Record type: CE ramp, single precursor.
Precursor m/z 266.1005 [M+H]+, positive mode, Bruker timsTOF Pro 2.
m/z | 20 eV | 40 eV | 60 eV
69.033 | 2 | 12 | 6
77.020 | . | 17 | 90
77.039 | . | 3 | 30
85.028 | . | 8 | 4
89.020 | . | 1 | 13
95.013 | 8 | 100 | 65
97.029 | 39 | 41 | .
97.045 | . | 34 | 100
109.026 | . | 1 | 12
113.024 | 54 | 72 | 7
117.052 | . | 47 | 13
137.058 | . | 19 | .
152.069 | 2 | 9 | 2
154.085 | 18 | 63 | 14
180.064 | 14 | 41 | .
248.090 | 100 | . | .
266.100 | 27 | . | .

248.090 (C11H13F3NO2+) rules the low-energy spectrum, and 97.045 (C6H6F+) rules the high-energy one.
Question: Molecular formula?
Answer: C11H14F3NO3
Question: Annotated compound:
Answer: 1-[3-(trifluoromethyl)piperidine-1-carbonyl]cyclopropane-1-carboxylic acid
Question: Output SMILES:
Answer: O=C(O)C1(C(=O)N2CCCC(C(F)(F)F)C2)CC1
